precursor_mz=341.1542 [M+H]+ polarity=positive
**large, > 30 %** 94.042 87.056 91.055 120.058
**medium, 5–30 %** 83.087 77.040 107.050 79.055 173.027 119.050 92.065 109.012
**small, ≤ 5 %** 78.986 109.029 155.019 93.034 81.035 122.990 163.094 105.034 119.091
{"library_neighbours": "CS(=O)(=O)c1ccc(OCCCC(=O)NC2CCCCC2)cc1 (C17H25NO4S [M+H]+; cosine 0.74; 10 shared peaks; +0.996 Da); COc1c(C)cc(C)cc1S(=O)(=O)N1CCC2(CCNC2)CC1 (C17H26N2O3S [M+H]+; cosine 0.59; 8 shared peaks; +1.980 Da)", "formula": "C16H24N2O4S", "name": "1-cyclohexyl-3-[2-(4-methanesulfonylphenoxy)ethyl]urea", "smiles": "c1cc(OCCNC(=O)NC2CCCCC2)ccc1S(C)(=O)=O", "instrument": "Bruker timsTOF Pro 2", "collision_energy": "60 eV", "ccs": "189.9"}
